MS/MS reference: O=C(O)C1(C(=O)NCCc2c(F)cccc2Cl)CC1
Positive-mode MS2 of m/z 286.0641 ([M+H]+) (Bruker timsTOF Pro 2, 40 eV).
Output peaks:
- tall: 157.022
- medium: 95.013 101.040 113.024 121.046 137.016
- short: 97.029
